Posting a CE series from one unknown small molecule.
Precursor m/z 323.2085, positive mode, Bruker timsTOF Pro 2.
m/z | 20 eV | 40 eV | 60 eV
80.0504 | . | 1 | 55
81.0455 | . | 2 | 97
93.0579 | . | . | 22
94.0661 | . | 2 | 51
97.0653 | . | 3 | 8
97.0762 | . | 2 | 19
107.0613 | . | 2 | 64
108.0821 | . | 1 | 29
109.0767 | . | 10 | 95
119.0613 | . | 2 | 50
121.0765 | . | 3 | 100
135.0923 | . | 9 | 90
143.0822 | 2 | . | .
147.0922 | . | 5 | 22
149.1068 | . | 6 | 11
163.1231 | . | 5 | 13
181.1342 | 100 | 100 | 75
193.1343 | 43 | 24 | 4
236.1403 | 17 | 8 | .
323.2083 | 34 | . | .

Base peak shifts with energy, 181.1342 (C10H17N2O+) first, then 121.0765 (C7H9N2+) at the top of the ramp.
- Ionization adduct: [M+H]+
- Fragmentation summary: 236.1403 C12H18N3O2+, 193.1343 C11H17N2O+, 181.1342 C10H17N2O+, 163.1231 C10H15N2+, 149.1068 C9H13N2+, 147.0922 C9H11N2+, 135.0923 C8H11N2+, 121.0765 C7H9N2+
- Write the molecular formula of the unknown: C16H26N4O3
- Structural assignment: CCn1nccc1C1OCCCC1CNC(=O)NC1CCOC1
